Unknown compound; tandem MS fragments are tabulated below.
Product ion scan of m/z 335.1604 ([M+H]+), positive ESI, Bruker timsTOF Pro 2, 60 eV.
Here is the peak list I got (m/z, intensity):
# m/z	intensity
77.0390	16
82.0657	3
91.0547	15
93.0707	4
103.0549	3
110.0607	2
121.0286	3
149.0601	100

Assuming [M+H]+, what neutral mass results? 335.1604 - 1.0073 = 334.1531 Da.
Taking C17H22N2O5 from the 50 candidates at 10 ppm (+0.8 ppm error, RDBE 8).
Annotated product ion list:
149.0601 C9H9O2+, loss of C8H14N2O3
93.0707 C7H9+, loss of C10H14N2O5
91.0547 C7H7+, loss of C10H16N2O5
82.0657 C5H8N+, loss of C12H15NO5
77.0390 C6H5+, loss of C11H18N2O5
Substructures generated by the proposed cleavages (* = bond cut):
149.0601 *C(=O)c1occ2c1CCCC2
Final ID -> C1CCc2c(coc2C(=O)N2CC(C(=O)NC)CCC2C(=O)O)C1 | C17H22N2O5
